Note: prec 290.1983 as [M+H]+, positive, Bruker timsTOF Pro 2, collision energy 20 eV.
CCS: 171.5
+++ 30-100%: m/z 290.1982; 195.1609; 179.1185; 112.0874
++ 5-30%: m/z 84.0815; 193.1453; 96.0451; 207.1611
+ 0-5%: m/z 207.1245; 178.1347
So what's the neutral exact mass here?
289.1903
Formula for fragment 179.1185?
C10H15N2O+
The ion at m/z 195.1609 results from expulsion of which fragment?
C5H5NO
List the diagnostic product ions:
84.0815 = tetrahydropyridinium (piperidine type)
Which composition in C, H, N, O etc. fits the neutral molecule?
C15H23N5O
Hydrogen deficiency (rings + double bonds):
7
SMILES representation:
Cc1oncc1CN1CCCCC1c1n[nH]c(C(C)C)n1
State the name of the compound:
1-[(5-methyl-1,2-oxazol-4-yl)methyl]-2-[5-(propan-2-yl)-1H-1,2,4-triazol-3-yl]piperidine
